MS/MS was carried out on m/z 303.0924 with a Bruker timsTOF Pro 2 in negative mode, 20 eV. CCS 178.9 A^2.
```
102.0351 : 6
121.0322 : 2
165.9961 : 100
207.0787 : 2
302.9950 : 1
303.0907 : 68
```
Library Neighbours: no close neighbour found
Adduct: [M-H]-
Candidate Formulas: C14H16N4O2S (+0.9 ppm), C15H17N2O3P (+6.6 ppm), C8H18F2N4O4S (-6.6 ppm); 51 CHNOPSFCl formulas within 10 ppm
Formula: C14H16N4O2S
Groups: nitrile, sulfonamide, benzene ring, pyrazole
Smiles: CC(C)CN(c1cn[nH]c1)S(=O)(=O)c1cccc(C#N)c1
Name: 3-cyano-N-(2-methylpropyl)-N-(1H-pyrazol-4-yl)benzene-1-sulfonamide
